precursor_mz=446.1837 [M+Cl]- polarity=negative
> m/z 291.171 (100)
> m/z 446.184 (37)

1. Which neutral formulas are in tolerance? C18H38ClN3OS2 (-0.4 ppm), C14H28F3N9S (+0.6 ppm), C13H27F2N9O4 (-2.7 ppm), C15H30F5N3O4 (-3.3 ppm), C23H29N3O4 (-3.7 ppm); 38 CHNOPSFCl formulas within 5 ppm
2. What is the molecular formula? C23H29N3O4
3. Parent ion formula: C23H29ClN3O4-
4. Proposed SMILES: COc1ccc(CCNC(=O)NC2CCCC(OC(=O)Nc3ccccc3)C2)cc1
5. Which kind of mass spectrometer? Orbitrap ID-X
6. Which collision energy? NCE 20
